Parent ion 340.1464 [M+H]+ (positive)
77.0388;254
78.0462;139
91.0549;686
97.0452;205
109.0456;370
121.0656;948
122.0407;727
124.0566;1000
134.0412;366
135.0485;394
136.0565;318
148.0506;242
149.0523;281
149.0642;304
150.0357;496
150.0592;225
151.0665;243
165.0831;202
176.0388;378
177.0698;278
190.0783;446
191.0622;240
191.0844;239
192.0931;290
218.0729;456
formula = C19H18FN3O2
fragments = 218.0729 C11H9FN3O+; 192.0931 C10H11FN3+; 190.0783 C10H9FN3+; 109.0456 C7H6F+; 77.0388 C6H5+
diagnostic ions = 109.0456 = fluorobenzyl; 77.0388 = phenyl
groups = amide; methoxy; benzene ring; imidazole; aryl fluoride
smiles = COc1cccc(CC(=O)Nc2c(-c3ccc(F)cc3)ncn2C)c1
instrument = Bruker timsTOF Pro 2
collision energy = 60 eV
ccs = 177.3
